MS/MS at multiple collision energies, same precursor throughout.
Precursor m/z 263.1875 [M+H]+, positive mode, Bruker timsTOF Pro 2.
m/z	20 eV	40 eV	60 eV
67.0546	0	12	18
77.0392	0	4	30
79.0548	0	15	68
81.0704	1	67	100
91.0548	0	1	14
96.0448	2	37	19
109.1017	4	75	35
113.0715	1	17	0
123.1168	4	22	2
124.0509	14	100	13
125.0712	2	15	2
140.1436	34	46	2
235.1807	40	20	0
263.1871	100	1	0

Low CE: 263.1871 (C14H23N4O+) most intense. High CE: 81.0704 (C6H9+) most intense.
- Elemental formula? C14H22N4O
- What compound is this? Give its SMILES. CC1(C)CN(C(=O)CCc2c[nH]nn2)C2CCCC21
